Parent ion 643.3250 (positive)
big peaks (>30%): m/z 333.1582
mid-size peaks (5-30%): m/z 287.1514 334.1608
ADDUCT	[2M+Na]+
FORMULA	C19H22N2O2
FRAGMENTS	333.1582 C19H22N2NaO2+, 287.1514 C18H20N2Na+
GROUPS	carboxylic acid, tertiary amine, benzene ring, pyridine, pyrrolidine
SMILES	OC(=O)C1CC2CCCCC2N1Cc1cccc2cccnc12
INSTRUMENT	Bruker timsTOF Pro 2
COLLISION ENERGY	20/40/60 eV combined
CCS	248.6
